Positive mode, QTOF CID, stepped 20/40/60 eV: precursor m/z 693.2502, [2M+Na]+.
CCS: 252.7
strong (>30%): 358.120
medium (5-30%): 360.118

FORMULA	C16H21N3O3S
PRECURSOR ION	C32H42N6NaO6S2+
